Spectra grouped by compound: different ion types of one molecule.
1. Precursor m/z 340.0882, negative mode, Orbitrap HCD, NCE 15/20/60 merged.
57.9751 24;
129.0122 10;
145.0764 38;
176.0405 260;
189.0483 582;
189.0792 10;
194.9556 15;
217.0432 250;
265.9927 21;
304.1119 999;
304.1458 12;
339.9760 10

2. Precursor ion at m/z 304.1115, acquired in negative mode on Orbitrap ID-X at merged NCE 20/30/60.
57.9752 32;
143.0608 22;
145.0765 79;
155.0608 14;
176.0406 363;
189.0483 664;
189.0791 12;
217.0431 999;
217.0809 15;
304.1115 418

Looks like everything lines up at 305.1188 from 340.0882 as [M+Cl]-; 305.1188 from 304.1115 as [M-H]- neutral.
What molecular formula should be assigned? C15H19N3O2S
Give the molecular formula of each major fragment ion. from the [M+Cl]- precursor, 304.1119 C15H18N3O2S-; 145.0764 C9H9N2-
Q: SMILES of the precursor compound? Cc1ccc2[nH]c(SCC(=O)N3CCOCC3)nc2c1C
